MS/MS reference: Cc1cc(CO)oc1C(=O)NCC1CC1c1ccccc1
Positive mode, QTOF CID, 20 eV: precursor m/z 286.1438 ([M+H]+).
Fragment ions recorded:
big peaks: [139.039 [C7H7O3+]]
mid-size peaks: [131.086 [C10H11+], 168.066 [C8H10NO3+], 286.144 [C17H20NO3+]]
small peaks: [156.066 [C7H10NO3+]]
